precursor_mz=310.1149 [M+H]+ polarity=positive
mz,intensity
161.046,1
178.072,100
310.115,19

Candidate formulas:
C12H15N5O5 (+1.0 ppm), C14H25Cl2NS (-2.8 ppm), C10H20N3O6P (-4.4 ppm); 19 CHNOPSFCl formulas within 5 ppm
Molecular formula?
C12H15N5O5
What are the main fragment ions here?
178.072 C7H8N5O+
Class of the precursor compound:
Nucleosides, nucleotides, and analogues > Pyrrolopyrimidine nucleosides and nucleotides
Elucidated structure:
NC(=O)c1cn(C2OC(CO)C(O)C2O)c2ncnc(N)c12
Name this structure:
sangivamycin
Which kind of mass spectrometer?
Orbitrap ID-X
CE:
20% (normalized)
